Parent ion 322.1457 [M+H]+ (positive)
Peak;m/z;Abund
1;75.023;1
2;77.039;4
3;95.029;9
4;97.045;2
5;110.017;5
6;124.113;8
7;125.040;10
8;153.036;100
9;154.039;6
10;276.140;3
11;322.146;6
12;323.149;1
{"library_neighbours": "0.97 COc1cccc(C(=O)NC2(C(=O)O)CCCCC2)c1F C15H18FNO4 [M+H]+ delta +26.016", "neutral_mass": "321.1376", "candidate_formulas": "C17H20FNO4 (+2.5 ppm), C15H22F3NOS (+3.1 ppm), C15H25F2NS2 (-3.8 ppm), C7H19ClF3N9 (-6.2 ppm), C10H17F2N7O3 (+7.3 ppm); 34 CHNOPSFCl formulas within 10 ppm", "formula": "C17H20FNO4", "fragments": "153.036 C8H6FO2+, 125.040 C7H6FO+, 124.113 C8H14N+, 110.017 C6H3FO+, 95.029 C6H4F+, 77.039 C6H5+", "rdbe": "8", "smiles": "COc1ccc(C(=O)N2C(C(=O)O)CC3CCCCC32)cc1F", "instrument": "Bruker timsTOF Pro 2", "collision_energy": "20/40/60 eV combined", "ccs": "173.0"}
